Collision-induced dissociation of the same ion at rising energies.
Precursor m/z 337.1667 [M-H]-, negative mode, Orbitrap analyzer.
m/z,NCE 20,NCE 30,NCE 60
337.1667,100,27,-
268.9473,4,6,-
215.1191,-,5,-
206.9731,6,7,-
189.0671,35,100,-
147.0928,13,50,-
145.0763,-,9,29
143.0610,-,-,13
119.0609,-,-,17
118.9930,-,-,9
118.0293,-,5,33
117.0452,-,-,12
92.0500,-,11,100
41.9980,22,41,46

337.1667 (C19H21N4O2-) rules the low-energy spectrum, and 92.0500 (C6H6N-) rules the high-energy one.
Q: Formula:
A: C19H22N4O2
Q: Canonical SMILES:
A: O=C(Nc1ccc(C(=O)NCC)cc1)N1CCCC1c1cccnc1
